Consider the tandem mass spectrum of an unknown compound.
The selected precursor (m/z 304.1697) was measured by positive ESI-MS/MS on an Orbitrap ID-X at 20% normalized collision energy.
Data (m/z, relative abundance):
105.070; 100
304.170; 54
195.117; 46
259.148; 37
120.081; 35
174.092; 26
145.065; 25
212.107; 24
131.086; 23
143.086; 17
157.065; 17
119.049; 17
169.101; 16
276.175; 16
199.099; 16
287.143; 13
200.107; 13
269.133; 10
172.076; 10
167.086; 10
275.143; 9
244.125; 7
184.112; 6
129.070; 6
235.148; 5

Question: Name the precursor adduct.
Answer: [M+H]+
Question: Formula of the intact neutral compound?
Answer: C21H21NO
Question: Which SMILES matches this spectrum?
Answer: Cc1ccc(C=C2CNCC(=Cc3ccc(C)cc3)C2=O)cc1
Question: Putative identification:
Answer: Ubiquitin Isopeptidase Inhibitor II, F6
